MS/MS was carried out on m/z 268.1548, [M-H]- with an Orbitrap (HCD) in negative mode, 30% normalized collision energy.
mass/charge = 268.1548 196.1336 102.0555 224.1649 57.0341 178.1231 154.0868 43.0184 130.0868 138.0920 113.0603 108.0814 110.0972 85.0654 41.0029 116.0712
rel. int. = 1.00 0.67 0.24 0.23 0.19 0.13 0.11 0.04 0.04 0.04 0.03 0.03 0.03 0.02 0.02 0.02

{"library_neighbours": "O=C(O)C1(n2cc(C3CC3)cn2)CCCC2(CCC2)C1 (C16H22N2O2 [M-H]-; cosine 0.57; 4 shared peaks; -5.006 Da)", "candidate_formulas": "C9H24ClN5O2 (+0.8 ppm), C14H23NO4 (-2.3 ppm), C15H24FNS (+2.7 ppm), C7H23N7O2S (-4.9 ppm); 7 CHNOPSFCl formulas within 5 ppm", "formula": "C14H23NO4", "precursor_ion": "C14H22NO4-", "smiles": "CCOC(CC)C(=O)N1CCC2(CC1)CC2C(=O)O"}
